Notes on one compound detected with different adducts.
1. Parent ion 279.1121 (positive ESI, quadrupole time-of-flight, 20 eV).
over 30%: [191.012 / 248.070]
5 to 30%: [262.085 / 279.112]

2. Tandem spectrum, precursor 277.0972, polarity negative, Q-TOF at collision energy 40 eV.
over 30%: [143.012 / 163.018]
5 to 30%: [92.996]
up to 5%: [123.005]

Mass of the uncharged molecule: 278.1048 from 279.1121 as [M+H]+, 278.1045 from 277.0972 as [M-H]-.
FORMULA	C12H14F4N2O
FRAGMENTS	from the [M-H]- precursor, 163.018 C7H3F4-, 143.012 C7H2F3-
SMILES	CC(CN)N(C)C(=O)c1cc(F)cc(C(F)(F)F)c1
